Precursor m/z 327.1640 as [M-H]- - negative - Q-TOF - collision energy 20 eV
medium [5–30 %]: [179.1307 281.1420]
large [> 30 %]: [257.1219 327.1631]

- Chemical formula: C15H22F2N4O2
- Determine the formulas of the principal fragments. 281.1420 C13H18FN4O2-; 257.1219 C11H15F2N4O-; 179.1307 C9H15N4-
- SMILES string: CCc1nc(C2CCN(C(=O)C(F)(F)C3(O)CCC3)CC2)n[nH]1
- Which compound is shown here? 1-[4-(5-ethyl-1H-1,2,4-triazol-3-yl)piperidin-1-yl]-2,2-difluoro-2-(1-hydroxycyclobutyl)ethan-1-one
